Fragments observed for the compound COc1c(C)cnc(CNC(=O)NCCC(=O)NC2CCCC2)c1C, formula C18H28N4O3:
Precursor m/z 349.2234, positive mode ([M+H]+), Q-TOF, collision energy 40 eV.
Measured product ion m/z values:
[
150.0922 (1.00) <C9H12NO+>
193.0978 (0.95) <C10H13N2O2+>
120.0818 (0.35) <C8H10N+>
93.0712 (0.05)
167.1188 (0.04) <C9H15N2O+>
157.1345 (0.02) <C8H17N2O+>
]
